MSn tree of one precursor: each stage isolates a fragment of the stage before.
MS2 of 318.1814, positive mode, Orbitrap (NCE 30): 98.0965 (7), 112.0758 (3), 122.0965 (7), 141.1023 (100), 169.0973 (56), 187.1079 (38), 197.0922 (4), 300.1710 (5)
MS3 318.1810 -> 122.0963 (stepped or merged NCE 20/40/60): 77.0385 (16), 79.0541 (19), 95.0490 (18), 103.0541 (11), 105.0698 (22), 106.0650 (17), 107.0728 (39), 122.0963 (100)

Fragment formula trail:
C17H24N3O3+ -(C9H12N2O3)-> C8H12N+
Which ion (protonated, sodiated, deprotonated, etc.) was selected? [M+H]+. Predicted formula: C17H23N3O3. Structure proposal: CCC1(CC)NC(=O)N(CC(=O)Nc2cc(C)cc(C)c2)C1=O.
